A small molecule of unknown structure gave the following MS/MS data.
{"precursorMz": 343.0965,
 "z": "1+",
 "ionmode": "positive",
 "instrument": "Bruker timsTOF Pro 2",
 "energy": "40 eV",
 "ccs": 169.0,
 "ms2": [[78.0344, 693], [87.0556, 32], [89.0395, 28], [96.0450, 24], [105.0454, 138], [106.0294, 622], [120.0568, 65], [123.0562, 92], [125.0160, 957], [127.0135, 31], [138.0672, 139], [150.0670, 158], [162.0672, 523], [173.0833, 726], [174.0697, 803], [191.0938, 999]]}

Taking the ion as [M+H]+, the neutral mass is 343.0965 - 1.0073 = 342.0892 Da.
Of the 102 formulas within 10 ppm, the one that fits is C17H15ClN4O2 (+2.5 ppm, RDBE 12).
Fragment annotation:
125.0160 C7H6Cl+, loss of C10H10N4O2; chlorobenzyl
78.0344 C5H4N+, loss of C12H12ClN3O2
Each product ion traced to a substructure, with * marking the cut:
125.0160 *Cc1ccccc1Cl
78.0344 *c1ccccn1
Result: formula C17H15ClN4O2, SMILES O=C(Cc1ccccc1Cl)NCCc1noc(-c2ccccn2)n1
